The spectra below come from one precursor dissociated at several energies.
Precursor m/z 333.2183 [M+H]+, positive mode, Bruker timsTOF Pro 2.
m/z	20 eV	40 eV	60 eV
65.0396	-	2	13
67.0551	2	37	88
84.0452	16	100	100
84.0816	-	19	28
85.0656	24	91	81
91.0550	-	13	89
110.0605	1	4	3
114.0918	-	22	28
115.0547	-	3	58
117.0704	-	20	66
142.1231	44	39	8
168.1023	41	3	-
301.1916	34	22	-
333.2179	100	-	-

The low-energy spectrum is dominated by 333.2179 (C19H29N2O3+), the high-energy spectrum by 84.0452 (C4H6NO+).
Formula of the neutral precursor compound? C19H28N2O3
Deduced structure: COCC(Cc1ccccc1)NC(=O)N1CC2(CCC2)OCC1C
